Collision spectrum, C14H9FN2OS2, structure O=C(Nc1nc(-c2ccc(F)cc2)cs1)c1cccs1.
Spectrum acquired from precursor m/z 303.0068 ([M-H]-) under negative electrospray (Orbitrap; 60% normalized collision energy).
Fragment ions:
strong (>30%): 82.995 151.000
medium (5-30%): 192.015
weak (<5%): 56.980
